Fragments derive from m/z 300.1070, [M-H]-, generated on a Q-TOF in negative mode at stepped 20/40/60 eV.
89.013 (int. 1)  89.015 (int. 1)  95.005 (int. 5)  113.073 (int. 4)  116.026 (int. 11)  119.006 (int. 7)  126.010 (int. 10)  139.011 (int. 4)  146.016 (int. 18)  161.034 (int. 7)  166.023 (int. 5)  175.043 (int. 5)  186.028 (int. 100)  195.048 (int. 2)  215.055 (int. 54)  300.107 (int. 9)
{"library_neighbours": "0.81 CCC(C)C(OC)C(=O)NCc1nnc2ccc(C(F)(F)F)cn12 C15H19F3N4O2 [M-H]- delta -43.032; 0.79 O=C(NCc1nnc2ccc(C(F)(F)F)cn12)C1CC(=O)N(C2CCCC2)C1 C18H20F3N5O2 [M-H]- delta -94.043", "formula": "C12H14F3N5O", "fragments": "215.055 C8H6F3N4-; 186.028 C7H3F3N3-; 175.043 C8H4FN4-; 146.016 C7HFN3-; 116.026 C6H2N3-", "groups": "urea; pyridine; trifluoromethyl", "smiles": "CC(C)NC(=O)NCc1nnc2ccc(C(F)(F)F)cn12"}
